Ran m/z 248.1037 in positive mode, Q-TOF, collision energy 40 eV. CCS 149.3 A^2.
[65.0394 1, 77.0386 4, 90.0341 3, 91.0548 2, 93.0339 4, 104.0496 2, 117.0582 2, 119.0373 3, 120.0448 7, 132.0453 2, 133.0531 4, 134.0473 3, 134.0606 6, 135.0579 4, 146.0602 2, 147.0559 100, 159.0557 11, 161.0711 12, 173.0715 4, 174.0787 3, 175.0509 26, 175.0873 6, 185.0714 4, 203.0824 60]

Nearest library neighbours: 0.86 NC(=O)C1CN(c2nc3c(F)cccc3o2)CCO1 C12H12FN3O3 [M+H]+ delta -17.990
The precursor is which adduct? [M+H]+
What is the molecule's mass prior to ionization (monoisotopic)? 247.0957
Composition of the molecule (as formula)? C12H13N3O3
Assign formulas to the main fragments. 203.0824 C11H11N2O2+; 175.0509 C9H7N2O2+; 147.0559 C8H7N2O+
Structure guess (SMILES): N1(c2nc3ccccc3o2)CCOC(C(N)=O)C1
